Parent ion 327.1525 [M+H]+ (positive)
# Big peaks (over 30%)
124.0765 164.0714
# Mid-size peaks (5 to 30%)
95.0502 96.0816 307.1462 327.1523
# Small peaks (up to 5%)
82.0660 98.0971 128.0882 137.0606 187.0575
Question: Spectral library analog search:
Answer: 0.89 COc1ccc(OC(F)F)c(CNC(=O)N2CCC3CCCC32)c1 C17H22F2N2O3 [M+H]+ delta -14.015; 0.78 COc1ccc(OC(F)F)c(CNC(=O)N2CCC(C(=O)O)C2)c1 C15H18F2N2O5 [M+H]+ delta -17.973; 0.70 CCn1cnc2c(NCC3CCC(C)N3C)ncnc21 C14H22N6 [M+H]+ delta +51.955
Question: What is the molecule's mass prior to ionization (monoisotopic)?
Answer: 326.1442
Question: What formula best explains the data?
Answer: C16H20F2N2O3
Question: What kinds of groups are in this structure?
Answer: methoxy, urea, benzene ring
Question: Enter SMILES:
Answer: C=C1CCN(C(=O)NCc2cc(OC)ccc2OC(F)F)CC1
Question: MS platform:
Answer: Bruker timsTOF Pro 2
Question: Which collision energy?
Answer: 20 eV
Question: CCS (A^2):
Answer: 174.3
